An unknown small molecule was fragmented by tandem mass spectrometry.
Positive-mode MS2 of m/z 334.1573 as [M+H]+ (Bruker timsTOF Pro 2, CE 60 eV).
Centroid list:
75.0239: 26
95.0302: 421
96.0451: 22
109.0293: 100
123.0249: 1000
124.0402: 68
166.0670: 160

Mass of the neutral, [M+H]+ basis: 334.1573 - 1.0073 = 333.1500 Da
Note: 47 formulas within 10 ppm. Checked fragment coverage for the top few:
C14H21F2N3O4 0.0 ppm, 100%
C11H22F3N3O5 -3.4 ppm, 100%
C17H20FN3O3 +3.5 ppm, 100%
C10H17F2N9O2 +8.1 ppm, 100%
Explained-intensity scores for C17H20FN3O3 and C14H21F2N3O4 are indistinguishable; the molecular formula is C17H20FN3O3 (+3.5 ppm, RDBE 9).
Observed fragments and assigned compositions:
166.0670 C9H9FNO+, loss of C8H12N2O2
123.0249 C7H4FO+, loss of C10H17N3O2
95.0302 C6H4F+, loss of C11H17N3O3
Substructures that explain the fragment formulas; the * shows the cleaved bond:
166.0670 *CCNC(=O)c1ccc(F)cc1
123.0249 *C(=O)c1ccc(F)cc1
95.0302 *c1ccc(F)cc1
Spectrum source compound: CN(C)Cc1ccoc1C(=O)NCCNC(=O)c1ccc(F)cc1, C17H20FN3O3.
